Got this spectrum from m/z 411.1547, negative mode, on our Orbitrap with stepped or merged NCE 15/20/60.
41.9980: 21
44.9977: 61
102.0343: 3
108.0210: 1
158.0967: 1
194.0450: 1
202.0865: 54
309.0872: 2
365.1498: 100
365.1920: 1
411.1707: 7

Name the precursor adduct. [M+HCOO]-. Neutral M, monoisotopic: 366.1580. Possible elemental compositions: C13H27Cl2F3N4 (0.0 ppm), C13H23FN4O7 (+3.9 ppm), C21H22N2O4 (-4.0 ppm); 42 CHNOPSFCl formulas within 5 ppm. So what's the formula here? C21H22N2O4. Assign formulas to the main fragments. 365.1498 C21H21N2O4-; 202.0865 C12H12NO2-; 102.0343 C7H4N-; 41.9980 CNO-. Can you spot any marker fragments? 41.9980 = cyanate. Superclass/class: Organoheterocyclic compounds / Indoles and derivatives. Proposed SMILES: COc1cc2c(cc1C(=O)NCCc1c[nH]c3ccccc13)OCCCO2.
